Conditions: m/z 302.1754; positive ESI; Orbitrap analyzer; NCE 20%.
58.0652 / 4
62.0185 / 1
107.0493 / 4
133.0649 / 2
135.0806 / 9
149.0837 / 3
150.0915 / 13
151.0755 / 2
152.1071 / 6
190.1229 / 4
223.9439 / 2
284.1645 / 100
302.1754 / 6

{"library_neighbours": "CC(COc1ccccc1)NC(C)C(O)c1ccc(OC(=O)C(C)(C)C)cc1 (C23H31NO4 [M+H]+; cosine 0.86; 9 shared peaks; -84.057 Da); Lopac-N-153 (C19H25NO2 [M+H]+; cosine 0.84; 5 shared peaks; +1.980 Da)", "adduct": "[M+H]+", "neutral_mass": "301.1678", "formula": "C18H23NO3", "precursor_ion": "C18H24NO3+", "fragments": "284.1645 C18H22NO2+; 190.1229 C12H16NO+; 152.1071 C9H14NO+; 150.0915 C9H12NO+; 135.0806 C9H11O+", "class": "Benzenoids > Benzene and substituted derivatives > Phenylpropanes", "name": "isoxsuprine", "smiles": "CC(COc1ccccc1)NC(C)C(O)c1ccc(O)cc1"}
